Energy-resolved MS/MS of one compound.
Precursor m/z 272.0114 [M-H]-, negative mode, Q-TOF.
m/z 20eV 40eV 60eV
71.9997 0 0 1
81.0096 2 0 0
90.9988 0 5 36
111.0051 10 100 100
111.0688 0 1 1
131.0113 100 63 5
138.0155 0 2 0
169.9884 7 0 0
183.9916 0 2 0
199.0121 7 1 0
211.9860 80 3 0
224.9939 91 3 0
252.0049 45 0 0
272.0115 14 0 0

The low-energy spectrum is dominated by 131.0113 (C6H2F3-), the high-energy spectrum by 111.0051 (C6HF2-).
Provide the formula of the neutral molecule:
C10H6F3N3OS
SMILES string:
Cc1nsc(NC(=O)c2c(F)cc(F)cc2F)n1
